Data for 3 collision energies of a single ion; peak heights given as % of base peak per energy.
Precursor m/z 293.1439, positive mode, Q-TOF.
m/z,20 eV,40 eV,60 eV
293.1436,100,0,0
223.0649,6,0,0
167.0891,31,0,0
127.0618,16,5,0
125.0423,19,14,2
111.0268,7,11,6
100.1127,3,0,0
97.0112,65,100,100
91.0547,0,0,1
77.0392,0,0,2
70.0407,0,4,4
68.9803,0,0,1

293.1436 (C14H21N4OS+) is most intense at low collision energy but is overtaken by 97.0112 (C5H5S+) at high collision energy.
- Ion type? [M+H]+
- Assign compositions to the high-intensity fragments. 167.0891 C10H15S+, 127.0618 C4H7N4O+, 97.0112 C5H5S+
- Deduce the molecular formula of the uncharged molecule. C14H20N4OS
- Compound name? N-[2-ethyl-1-(thiophen-2-yl)butyl]-2-(1H-1,2,4-triazol-1-yl)acetamide
- Resolved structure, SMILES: n1cnn(CC(=O)NC(c2cccs2)C(CC)CC)c1
